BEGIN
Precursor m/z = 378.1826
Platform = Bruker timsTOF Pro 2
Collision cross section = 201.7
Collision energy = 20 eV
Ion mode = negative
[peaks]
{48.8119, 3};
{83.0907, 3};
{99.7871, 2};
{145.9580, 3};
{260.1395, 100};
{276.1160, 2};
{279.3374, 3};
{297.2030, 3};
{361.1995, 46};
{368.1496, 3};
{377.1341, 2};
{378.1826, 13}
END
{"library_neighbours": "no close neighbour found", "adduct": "[M-H]-", "formula": "C22H25N3O3", "precursor_ion": "C22H24N3O3-", "fragments": "260.1395 C14H18N3O2-", "name": "N-(5-carbamoyl-2-methylphenyl)-1-(2-phenylacetyl)piperidine-3-carboxamide", "smiles": "Cc1ccc(C(N)=O)cc1NC(=O)C1CCCN(C(=O)Cc2ccccc2)C1"}
